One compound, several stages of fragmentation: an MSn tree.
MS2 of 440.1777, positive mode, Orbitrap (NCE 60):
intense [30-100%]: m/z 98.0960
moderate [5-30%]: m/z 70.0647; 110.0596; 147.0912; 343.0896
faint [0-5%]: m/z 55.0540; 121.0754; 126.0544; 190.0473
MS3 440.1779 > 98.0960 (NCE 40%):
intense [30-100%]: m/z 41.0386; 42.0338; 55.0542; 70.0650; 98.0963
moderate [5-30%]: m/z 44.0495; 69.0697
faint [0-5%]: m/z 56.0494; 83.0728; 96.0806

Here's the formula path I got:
C21H25F3N3O4+ -(C15H13F3N2O4)-> C6H12N+
Question: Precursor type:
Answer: [M+H]+
Question: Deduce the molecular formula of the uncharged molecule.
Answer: C21H24F3N3O4
Question: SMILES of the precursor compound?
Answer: COc1cn(CC(=O)Nc2ccc(OC(F)(F)F)cc2)c(CN2CCCCC2)cc1=O
